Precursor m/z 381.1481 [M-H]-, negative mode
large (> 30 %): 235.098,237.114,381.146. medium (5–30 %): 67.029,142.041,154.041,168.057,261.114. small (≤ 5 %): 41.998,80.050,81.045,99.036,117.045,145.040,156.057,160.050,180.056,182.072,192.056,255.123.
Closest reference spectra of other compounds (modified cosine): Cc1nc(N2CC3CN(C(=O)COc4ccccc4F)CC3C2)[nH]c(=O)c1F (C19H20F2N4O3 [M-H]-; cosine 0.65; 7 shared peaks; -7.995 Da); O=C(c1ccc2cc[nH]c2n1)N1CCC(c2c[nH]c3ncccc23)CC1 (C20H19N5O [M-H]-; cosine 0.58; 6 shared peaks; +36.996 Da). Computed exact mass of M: 382.1554. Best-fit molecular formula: C19H19FN6O2. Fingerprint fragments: 41.998 = cyanate. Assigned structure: Cc1nc(N2CC3CN(c4cc(=O)n5ccccc5n4)CC3C2)[nH]c(=O)c1F. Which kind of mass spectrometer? Orbitrap ID-X. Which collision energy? stepped or merged NCE 20/60.
